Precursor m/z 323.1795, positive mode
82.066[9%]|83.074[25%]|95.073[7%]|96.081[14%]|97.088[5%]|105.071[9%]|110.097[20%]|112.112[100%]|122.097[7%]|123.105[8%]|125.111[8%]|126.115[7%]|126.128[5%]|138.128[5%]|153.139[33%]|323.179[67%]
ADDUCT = [M+H]+
NEUTRAL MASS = 322.1715
FORMULA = C17H26N2O2S
SMILES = CCc1ccccc1S(=O)(=O)N1CCC2(CCN(C)CC2)C1
INSTRUMENT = Bruker timsTOF Pro 2
COLLISION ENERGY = 40 eV
CCS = 181.7
